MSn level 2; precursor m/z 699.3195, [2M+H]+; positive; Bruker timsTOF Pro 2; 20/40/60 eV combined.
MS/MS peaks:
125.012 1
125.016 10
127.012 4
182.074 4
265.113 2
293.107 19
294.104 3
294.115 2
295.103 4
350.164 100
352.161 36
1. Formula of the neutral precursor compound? C18H24ClN3O2
2. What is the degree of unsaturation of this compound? 8
3. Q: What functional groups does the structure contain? amide, lactam, tertiary amine, benzene ring, piperazine, aryl chloride
4. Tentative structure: CCN1CC(C(=O)N2CCN(Cc3ccccc3Cl)CC2)CC1=O
5. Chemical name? 4-{4-[(2-chlorophenyl)methyl]piperazine-1-carbonyl}-1-ethylpyrrolidin-2-one
